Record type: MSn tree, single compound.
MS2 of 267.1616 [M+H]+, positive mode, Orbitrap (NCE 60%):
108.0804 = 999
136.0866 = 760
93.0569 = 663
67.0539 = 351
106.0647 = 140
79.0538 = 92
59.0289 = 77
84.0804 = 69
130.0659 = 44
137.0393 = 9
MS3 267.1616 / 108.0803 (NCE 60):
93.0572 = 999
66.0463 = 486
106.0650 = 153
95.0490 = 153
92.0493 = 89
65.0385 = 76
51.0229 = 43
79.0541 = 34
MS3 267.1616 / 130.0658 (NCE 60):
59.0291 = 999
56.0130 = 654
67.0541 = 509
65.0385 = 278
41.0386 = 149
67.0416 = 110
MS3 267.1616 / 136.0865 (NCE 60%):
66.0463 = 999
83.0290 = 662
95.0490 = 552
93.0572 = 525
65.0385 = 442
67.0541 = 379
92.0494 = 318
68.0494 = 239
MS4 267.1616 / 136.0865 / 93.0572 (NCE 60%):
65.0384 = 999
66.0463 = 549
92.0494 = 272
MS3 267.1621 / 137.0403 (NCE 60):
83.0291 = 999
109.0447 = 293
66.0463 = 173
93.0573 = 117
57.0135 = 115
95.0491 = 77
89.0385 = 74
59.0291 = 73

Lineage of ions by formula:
C13H20FN4O+, minus C6H10FN3O gives C7H10N+
C13H20FN4O+, minus C7H11N3 gives C6H9FNO+
C13H20FN4O+, minus C6H10FNO gives C7H10N3+, minus CH3N2 gives C6H7N+
C13H20FN4O+, minus C5H14N4 gives C8H6FO+
formula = C13H19FN4O
smiles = FCC1CCCN1C(=O)C1CCc2nnn(C)c2C1
